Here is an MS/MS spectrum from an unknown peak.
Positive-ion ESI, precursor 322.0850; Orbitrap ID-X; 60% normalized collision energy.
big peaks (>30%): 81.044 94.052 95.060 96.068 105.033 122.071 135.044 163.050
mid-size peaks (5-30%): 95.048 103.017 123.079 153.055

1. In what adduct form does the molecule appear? [M+H]+
2. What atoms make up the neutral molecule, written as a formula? C14H15N3O4S
3. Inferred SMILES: COC(=O)c1ccc(S(=O)(=O)N2CCn3nccc3C2)cc1
